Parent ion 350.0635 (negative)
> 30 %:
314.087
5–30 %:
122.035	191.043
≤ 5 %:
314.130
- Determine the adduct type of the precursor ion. [M+Cl]-
- Which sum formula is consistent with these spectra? C12H12F3N5O2
- What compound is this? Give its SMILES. Cc1cc(NC(=O)C(C)n2nc(C(F)(F)F)ccc2=O)n[nH]1
- Instrument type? Orbitrap ID-X
- Collision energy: NCE 15
